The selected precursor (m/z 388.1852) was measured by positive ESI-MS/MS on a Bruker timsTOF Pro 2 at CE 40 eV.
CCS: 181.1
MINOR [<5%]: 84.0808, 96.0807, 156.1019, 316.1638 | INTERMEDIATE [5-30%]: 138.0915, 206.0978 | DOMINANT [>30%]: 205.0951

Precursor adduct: [M+H]+. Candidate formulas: C17H29ClF3NO3 (-2.3 ppm), C18H24F3N3O3 (+2.4 ppm), C21H21N7O (-7.3 ppm), C17H30N3O3PS (+8.7 ppm); 81 CHNOPSFCl formulas within 10 ppm. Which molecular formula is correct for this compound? C18H24F3N3O3. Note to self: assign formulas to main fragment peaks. 205.0951 C9H12F3N2+, 138.0915 C8H12NO+. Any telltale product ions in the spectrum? 84.0808 = tetrahydropyridinium (piperidine type). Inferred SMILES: Cc1nn(CC(F)(F)F)c(C)c1C(C)C(=O)N1CCCC2(CC2C(=O)O)C1.
